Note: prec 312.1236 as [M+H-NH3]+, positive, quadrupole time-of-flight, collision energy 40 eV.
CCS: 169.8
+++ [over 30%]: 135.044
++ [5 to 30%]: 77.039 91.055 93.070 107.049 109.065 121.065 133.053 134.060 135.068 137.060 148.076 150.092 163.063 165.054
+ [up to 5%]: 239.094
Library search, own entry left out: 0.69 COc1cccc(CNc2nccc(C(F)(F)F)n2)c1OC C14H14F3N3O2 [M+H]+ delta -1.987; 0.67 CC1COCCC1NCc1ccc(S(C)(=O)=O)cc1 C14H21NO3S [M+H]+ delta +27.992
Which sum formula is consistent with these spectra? C18H20N2O4
Determine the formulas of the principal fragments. 135.044 C8H7O2+; 121.065 C8H9O+; 91.055 C7H7+
Key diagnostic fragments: 77.039 = phenyl
functional_groups: amide, methoxy, benzene ring
Structure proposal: COc1ccc(C)cc1NC(=O)COc1cc(C)ccc1C(N)=O
